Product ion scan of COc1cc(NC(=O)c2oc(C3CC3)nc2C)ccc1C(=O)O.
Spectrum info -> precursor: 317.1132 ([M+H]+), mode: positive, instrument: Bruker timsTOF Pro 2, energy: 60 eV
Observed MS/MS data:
big peaks	94.066 [C6H8N+]; 122.060 [C7H8NO+]
mid-size peaks	124.076 [C7H10NO+]; 150.056 [C8H8NO2+]; 95.051 [C6H7O+]; 116.048; 144.046 [C9H6NO+]; 68.050 [C4H6N+]; 148.039 [C8H6NO2+]; 151.041 [C8H7O3+]; 189.067; 176.033
CCS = 293.7
